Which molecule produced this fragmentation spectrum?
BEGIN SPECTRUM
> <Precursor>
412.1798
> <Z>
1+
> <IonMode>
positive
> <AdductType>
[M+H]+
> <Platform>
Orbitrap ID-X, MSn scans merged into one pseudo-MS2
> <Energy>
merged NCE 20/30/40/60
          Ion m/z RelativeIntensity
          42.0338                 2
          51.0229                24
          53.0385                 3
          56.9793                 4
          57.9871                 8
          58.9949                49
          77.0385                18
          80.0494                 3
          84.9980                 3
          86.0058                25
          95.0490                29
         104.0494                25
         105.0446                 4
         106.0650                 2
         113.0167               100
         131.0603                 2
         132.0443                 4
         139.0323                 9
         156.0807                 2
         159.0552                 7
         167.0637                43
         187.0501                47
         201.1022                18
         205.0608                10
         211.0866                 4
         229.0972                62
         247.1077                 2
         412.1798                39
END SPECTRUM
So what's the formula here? C21H25N5O2S. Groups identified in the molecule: amide, benzene ring, piperidine, pyrazole, thiazole. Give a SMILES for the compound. CCCOc1cn(-c2ccccc2)nc1C(=O)NC1CCN(c2nccs2)CC1.
